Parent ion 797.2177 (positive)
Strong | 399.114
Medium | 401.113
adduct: [2M+H]+
neutral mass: 398.1049
formula: C19H18N4O4S
instrument: Bruker timsTOF Pro 2
collision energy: 20 eV
ccs: 282.9
